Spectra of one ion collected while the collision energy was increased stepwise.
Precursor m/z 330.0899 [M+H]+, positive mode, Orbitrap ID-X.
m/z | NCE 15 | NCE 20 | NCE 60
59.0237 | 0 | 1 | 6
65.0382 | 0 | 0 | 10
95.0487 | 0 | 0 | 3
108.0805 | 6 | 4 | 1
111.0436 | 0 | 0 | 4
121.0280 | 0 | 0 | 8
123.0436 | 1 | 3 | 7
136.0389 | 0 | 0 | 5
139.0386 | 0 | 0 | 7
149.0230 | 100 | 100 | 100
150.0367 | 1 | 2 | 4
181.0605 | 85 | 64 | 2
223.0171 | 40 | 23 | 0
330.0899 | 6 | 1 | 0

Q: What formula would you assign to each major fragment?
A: 223.0171 C9H7N2O3S+, 181.0605 C8H9N2O3+, 149.0230 C8H5O3+, 65.0382 C5H5+
Q: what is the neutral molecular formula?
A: C16H15N3O3S
Q: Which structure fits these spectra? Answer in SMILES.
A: Cc1cccc(NC(=S)NNC(=O)c2ccc3c(c2)OCO3)c1
